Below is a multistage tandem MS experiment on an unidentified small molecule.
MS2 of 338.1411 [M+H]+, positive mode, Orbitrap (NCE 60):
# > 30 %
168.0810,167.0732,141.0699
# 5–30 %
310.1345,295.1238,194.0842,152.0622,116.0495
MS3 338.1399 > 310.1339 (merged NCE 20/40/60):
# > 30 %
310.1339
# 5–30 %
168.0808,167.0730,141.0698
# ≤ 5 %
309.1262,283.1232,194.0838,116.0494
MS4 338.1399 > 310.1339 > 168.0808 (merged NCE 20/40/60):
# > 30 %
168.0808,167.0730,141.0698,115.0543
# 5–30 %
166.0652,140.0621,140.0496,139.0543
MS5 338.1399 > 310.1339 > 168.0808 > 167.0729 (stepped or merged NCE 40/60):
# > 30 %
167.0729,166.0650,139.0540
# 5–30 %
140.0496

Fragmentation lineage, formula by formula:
C21H16N5+ -(N2)-> C21H16N3+
Composition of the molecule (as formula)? C21H15N5. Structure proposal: c1ccc(-c2ccc(-n3nnnc3-c3c[nH]c4ccccc34)cc2)cc1.
